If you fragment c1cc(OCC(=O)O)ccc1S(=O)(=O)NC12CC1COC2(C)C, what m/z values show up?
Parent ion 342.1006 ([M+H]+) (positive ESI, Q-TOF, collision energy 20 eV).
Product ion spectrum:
• 97.0890 — 3
• 99.1047 — 3
• 110.0973 — 26
• 112.0763 — 4
• 126.0922 — 20
• 127.0996 — 34
• 133.0658 — 3
• 151.0397 — 4
• 167.0344 — 6
• 179.0461 — 12
• 199.0064 — 8
• 215.0014 — 100
• 312.0903 — 11
• 324.0901 — 11
• 342.1009 — 15
Collision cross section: 174.3
